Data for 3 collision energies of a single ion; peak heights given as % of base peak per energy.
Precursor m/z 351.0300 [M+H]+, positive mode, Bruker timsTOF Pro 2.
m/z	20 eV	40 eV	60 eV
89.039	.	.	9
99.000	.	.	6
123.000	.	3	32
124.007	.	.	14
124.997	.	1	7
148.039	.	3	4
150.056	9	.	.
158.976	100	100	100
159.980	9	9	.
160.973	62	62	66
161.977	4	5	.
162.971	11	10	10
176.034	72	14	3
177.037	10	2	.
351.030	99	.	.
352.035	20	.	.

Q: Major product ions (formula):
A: 176.034 C9H6NO3+, 158.976 C7H5Cl2+, 124.007 C7H5Cl+, 123.000 C7H4Cl+
Q: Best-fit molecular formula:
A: C16H12Cl2N2O3
Q: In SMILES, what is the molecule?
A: O=C1COc2ccc(C(=O)NCc3ccc(Cl)cc3Cl)cc2N1
